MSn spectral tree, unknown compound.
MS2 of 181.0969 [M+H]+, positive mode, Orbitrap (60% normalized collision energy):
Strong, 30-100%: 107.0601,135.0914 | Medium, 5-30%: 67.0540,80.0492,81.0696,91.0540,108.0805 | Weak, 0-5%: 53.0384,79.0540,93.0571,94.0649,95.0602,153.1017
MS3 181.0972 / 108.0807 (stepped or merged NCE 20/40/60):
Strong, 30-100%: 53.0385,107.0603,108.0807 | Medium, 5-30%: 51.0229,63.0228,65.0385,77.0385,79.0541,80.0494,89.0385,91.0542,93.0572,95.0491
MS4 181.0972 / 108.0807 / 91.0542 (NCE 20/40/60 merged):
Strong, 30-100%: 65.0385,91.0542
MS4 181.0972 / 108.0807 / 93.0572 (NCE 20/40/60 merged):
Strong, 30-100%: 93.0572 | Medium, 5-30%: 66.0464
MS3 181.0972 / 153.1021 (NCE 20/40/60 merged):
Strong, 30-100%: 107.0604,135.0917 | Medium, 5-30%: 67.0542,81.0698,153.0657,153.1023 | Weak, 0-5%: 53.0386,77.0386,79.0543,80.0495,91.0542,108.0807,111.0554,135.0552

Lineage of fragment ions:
C9H13N2O2+, minus CO gives C8H13N2O+
1. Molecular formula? C9H12N2O2
2. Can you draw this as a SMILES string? O=C(O)Cc1n[nH]c2c1CCCC2
